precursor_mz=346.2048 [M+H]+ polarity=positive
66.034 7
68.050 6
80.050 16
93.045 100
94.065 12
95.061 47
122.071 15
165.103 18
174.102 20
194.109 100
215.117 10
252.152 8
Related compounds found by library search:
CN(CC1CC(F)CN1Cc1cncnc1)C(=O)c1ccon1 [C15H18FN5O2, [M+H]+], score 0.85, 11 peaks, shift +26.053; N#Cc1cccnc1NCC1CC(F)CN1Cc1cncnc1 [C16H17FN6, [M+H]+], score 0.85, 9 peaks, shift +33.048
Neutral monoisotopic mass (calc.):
345.1965
Possible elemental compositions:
C10H26ClF2N9 (+2.2 ppm), C17H29ClFN3O (-2.3 ppm), C18H24FN5O (+3.0 ppm), C19H33Cl2N (-4.3 ppm); 25 CHNOPSFCl formulas within 10 ppm
Formula:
C18H24FN5O
Main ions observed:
194.109 C10H13FN3+; 174.102 C10H12N3+; 165.103 C9H13N2O+; 122.071 C6H8N3+; 95.061 C5H7N2+; 94.065 C6H8N+; 93.045 C5H5N2+; 80.050 C5H6N+
SMILES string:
CN(CC1CC(F)CN1Cc1cncnc1)C(=O)C1(C#N)CCCC1
Instrument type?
Bruker timsTOF Pro 2
Which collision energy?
40 eV
Collision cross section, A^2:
180.9
